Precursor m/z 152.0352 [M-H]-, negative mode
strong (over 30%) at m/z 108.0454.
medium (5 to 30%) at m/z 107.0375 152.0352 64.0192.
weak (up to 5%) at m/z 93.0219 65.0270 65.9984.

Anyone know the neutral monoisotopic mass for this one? 153.0426
Possible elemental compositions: C5H9F2NS (+0.7 ppm), C7H7NO3 (-0.8 ppm)
Candidate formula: C7H7NO3
Parent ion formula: C7H6NO3-
Peak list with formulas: 108.0454 C6H6NO-, 107.0375 C6H5NO-, 93.0219 C5H3NO-, 65.0270 C4H3N-, 64.0192 C4H2N-
Structure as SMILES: Cc1c[nH]cc(C(=O)O)c1=O
Which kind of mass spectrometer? Orbitrap ID-X, MSn scans merged into one pseudo-MS2
CE: merged NCE 20/30/40/60
